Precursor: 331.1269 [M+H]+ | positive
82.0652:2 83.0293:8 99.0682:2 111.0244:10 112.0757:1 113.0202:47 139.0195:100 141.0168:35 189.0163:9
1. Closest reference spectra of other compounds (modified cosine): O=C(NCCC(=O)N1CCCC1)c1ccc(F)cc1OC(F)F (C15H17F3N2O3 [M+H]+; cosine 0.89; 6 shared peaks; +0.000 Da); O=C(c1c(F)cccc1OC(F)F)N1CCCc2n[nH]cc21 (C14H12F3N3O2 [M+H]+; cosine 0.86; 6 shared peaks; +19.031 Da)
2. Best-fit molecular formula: C15H17F3N2O3
3. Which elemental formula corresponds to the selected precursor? C15H18F3N2O3+
4. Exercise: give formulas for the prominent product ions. 189.0163 C8H4F3O2+; 139.0195 C7H4FO2+; 113.0202 C6H3F2+; 111.0244 C6H4FO+; 83.0293 C5H4F+
5. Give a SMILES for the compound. CN1CCOC2CN(C(=O)c3ccc(F)cc3OC(F)F)CC21
6. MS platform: Bruker timsTOF Pro 2
7. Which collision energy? 60 eV
8. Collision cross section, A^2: 172.4
